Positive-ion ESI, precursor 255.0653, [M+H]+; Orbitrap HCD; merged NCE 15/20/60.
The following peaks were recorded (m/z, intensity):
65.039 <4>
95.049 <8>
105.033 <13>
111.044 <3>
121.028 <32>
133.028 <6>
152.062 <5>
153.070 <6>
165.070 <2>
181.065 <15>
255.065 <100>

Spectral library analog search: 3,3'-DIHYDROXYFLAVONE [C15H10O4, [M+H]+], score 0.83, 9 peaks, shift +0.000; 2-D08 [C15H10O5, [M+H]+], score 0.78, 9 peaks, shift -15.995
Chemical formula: C15H10O4
Major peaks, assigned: 133.028 C8H5O2+; 95.049 C6H7O+; 65.039 C5H5+
Classification: Phenylpropanoids and polyketides > Flavonoids > Flavones
Moieties: phenol, benzene ring
Translate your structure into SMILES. O=c1c(O)c(-c2ccc(O)cc2)oc2ccccc12
Name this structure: 3,4'-DIHYDROXYFLAVONE
